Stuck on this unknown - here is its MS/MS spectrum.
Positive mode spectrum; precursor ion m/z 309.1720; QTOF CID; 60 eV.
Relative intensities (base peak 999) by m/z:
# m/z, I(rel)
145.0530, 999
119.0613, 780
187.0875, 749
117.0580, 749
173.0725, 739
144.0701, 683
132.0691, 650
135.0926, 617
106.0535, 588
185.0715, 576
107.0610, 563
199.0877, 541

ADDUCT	[M+H]+
FORMULA	C18H20N4O
SMILES	C1CN(c2ccnc3ccc(OC)cc23)CCC1c1ncc[nH]1
